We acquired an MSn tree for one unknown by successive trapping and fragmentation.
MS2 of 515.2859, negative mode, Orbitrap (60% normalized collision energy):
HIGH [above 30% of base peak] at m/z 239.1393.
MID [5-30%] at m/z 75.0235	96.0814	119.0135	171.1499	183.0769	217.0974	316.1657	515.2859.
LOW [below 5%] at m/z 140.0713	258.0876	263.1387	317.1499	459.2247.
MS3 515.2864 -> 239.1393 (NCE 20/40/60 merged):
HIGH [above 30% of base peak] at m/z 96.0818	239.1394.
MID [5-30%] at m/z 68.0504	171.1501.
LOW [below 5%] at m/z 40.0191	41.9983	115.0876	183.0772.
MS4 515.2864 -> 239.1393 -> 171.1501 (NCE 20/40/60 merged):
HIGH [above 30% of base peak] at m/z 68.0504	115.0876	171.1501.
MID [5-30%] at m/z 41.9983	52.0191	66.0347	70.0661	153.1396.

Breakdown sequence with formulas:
C27H39N4O6- -(C15H20N2O3)-> C12H19N2O3- -(C3O2)-> C9H19N2O-
Ionized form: [M-H]-
Composition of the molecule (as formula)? C27H40N4O6
What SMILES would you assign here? CCCCN1C(=O)C(=CC=CC2C(=O)N(CCCC)C(=O)N(CCCC)C2=O)C(=O)N(CCCC)C1=O
Title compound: DiBAC4(3)
